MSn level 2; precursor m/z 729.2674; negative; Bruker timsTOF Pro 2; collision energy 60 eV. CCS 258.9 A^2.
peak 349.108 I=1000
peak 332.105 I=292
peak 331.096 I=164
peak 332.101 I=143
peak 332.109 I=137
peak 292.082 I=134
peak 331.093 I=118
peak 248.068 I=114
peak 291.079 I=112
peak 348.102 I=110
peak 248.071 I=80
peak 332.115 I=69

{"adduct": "[2M-H]-", "formula": "C20H19N3O4", "fragments": "332.105 C19H14N3O3-; 248.071 C16H10NO2-; 248.068 C11H10N3O4-", "smiles": "COc1ccc(O)cc1C(=O)N1Cc2ccccc2CC1c1nnc(C)o1"}
